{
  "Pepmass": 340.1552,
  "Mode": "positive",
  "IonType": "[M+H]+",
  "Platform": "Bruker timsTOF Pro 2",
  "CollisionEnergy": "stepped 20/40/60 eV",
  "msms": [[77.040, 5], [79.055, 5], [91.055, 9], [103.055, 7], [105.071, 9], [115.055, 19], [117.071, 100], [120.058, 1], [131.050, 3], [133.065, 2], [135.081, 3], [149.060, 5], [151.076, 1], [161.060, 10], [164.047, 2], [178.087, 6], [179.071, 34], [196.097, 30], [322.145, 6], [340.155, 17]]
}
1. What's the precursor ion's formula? C20H22NO4+
2. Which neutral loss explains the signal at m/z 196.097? C10H8O
3. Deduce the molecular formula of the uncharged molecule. C20H21NO4
4. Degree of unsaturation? 11
5. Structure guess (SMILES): COc1cc(C(=O)O)ccc1CCNC(=O)C1CCc2ccccc21
